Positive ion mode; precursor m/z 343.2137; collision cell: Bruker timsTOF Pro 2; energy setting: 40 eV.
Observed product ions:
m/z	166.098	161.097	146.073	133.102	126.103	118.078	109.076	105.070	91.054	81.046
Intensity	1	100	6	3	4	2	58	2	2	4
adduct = [M+H]+
formula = C19H26N4O2
smiles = CCn1ccnc1CNC(=O)CNC(=O)c1ccc(C(C)(C)C)cc1
